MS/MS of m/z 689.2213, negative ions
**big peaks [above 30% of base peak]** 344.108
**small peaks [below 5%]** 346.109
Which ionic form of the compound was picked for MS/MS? [2M-H]-. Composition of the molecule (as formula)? C17H19N3O3S. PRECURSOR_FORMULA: C34H37N6O6S2-. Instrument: Bruker timsTOF Pro 2. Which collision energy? 20 eV. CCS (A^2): 237.5.
